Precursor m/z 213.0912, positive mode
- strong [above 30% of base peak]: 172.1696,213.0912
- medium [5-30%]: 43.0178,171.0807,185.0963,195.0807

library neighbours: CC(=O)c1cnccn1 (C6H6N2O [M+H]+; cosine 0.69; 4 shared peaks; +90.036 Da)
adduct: [M+H-2H2O]+
formula: C14H16O4
precursor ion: C14H13O2+
rdbe: 7
class: 2-benzopyrans
name: 3-(4-Oxopentyl)-8-hydroxy-3,4-dihydro-1H-2-benzopyran-1-one
smiles: CC(=O)CCCC1Cc2cccc(O)c2C(=O)O1
main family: Trichocomaceae
instrument: Orbitrap ID-X
collision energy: 20% (normalized)
